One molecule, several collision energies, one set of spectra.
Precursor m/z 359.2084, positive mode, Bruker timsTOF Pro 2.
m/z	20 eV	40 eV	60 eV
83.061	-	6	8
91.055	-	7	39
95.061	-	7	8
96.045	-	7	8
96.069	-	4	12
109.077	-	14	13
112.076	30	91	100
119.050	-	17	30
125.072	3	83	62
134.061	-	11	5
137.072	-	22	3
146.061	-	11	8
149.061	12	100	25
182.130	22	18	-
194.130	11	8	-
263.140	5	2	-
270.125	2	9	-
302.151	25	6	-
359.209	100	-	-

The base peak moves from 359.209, C19H27N4O3+, at the lowest energy to 112.076, C6H10NO+, at the highest.
ADDUCT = [M+H]+
FRAGMENTS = 302.151 C16H20N3O3+, 194.130 C10H16N3O+, 182.130 C9H16N3O+, 149.061 C9H9O2+, 146.061 C9H8NO+, 137.072 C7H9N2O+, 134.061 C8H8NO+, 125.072 C6H9N2O+
FORMULA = C19H26N4O3
SMILES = COCc1ccccc1C(=O)NCC1OCCN(C)C1c1cncn1C
